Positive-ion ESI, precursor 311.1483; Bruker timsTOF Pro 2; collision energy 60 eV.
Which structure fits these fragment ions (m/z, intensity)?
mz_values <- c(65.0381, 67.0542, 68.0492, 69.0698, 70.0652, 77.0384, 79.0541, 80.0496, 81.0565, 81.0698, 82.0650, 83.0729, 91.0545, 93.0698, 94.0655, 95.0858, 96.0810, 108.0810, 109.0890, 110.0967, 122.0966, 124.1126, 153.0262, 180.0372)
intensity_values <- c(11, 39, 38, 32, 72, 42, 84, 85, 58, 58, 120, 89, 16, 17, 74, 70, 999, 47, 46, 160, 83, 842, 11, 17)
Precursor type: [M+H]+
Write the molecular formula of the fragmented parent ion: C15H18F3N4+
Deduce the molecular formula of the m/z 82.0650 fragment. C5H8N+
Are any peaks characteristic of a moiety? 70.0652 = pyrrolinium (proline/pyrrolidine immonium)
Deduce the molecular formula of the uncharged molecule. C15H17F3N4
functional_groups: tertiary amine, aniline nitrogen, nitrile, pyridine, pyrrolidine, trifluoromethyl
Output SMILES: N#Cc1ccc(C(F)(F)F)nc1NCC12CCCN1CCC2
